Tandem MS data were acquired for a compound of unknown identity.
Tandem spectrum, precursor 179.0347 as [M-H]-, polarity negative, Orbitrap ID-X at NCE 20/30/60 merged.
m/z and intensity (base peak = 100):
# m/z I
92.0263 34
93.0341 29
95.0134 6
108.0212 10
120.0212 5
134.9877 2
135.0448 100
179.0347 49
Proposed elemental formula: C9H8O4. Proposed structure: C(=O)(O)c1cc(C(C)=O)ccc1O. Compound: 5-Acetylsalicylic acid.
